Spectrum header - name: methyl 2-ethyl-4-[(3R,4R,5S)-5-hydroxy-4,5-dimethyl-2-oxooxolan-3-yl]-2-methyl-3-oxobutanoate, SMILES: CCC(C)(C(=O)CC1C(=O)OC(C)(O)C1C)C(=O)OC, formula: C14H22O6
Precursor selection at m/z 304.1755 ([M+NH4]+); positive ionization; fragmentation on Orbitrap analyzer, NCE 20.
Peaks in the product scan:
m/z: 167.1070 h: 13
m/z: 209.1177 h: 32
m/z: 223.1333 h: 64
m/z: 237.1126 h: 36
m/z: 241.1438 h: 49
m/z: 251.1281 h: 9
m/z: 255.1229 h: 11
m/z: 269.1387 h: 100
